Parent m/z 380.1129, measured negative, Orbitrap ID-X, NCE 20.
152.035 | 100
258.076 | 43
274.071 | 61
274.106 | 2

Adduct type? [M-H]-
Formula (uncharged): C21H19NO6
Which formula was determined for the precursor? C21H18NO6-
Determine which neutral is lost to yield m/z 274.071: C7H6O
Class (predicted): Benzenoids > Benzene and substituted derivatives > Phenylmethylamines
Write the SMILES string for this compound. c1c(N(Cc2ccccc2O)Cc2cc(O)ccc2O)ccc(O)c1C(=O)O
Name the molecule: Lavendustin A
